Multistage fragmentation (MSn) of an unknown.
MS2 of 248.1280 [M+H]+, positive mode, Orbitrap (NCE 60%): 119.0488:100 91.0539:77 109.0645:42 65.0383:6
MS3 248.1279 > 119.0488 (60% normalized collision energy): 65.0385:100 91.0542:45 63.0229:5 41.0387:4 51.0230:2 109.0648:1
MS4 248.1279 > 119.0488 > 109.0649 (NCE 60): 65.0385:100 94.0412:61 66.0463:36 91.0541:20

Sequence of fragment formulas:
C14H18NO3+ -(C6H11NO2)-> C8H7O+
formula: C14H17NO3
smiles: Cc1ccc(C(=O)N2CCCC(C(=O)O)C2)cc1
